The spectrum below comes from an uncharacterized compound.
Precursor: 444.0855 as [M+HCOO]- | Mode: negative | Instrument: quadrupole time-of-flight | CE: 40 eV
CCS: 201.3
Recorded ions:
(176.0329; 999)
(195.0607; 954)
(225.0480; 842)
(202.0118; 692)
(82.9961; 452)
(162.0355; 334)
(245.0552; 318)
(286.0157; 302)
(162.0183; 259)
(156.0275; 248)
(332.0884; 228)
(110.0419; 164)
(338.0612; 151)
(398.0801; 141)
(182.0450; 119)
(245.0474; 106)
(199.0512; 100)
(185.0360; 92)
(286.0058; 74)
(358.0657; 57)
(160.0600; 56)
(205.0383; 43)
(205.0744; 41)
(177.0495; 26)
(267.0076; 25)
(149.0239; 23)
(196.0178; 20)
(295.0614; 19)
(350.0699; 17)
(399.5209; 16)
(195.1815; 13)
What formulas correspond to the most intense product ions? 398.0801 C17H15F3N3O3S-, 225.0480 C10H7F2N2O2-, 202.0118 C8H3F3NO2-, 176.0329 C7H5F3NO-, 82.9961 C4H3S-
Top-ranked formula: C17H16F3N3O3S
What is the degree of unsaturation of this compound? 10
Give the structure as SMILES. O=C(Cn1cc(C(F)(F)F)ccc1=O)N1CCN(C(=O)c2cccs2)CC1
